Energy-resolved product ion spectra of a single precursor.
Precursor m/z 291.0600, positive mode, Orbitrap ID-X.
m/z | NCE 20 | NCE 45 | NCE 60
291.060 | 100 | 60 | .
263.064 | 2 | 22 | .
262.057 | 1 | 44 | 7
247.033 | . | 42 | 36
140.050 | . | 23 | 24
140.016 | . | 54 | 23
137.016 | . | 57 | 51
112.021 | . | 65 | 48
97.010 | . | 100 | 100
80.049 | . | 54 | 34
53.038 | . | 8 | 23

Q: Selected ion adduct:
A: [M+H]+
Q: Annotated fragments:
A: 263.064 C13H12FN2OS+, 262.057 C13H11FN2OS+, 247.033 C12H8FN2OS+, 140.050 C7H7FNO+, 137.016 C6H5N2S+
Q: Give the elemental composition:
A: C14H11FN2O2S
Q: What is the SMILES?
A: c1(F)cc(Nc2nc(-c3ccoc3)cs2)ccc1OC
